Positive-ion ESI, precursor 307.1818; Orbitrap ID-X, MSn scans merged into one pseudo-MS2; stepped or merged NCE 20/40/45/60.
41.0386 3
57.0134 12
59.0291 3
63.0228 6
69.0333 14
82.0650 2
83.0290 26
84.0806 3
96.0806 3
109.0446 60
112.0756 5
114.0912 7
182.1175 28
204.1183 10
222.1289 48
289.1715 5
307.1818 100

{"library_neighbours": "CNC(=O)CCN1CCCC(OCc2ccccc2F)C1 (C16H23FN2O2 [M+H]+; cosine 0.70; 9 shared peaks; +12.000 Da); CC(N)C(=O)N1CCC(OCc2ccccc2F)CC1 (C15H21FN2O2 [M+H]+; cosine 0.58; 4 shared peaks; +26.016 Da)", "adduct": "[M+H]+", "formula": "C17H23FN2O2", "rdbe": "7", "groups": "amide; alcohol; tertiary amine; benzene ring; piperidine; aryl fluoride", "smiles": "C1CC(CO)C(NC(=O)C2CC2)CN1Cc1cccc(F)c1"}
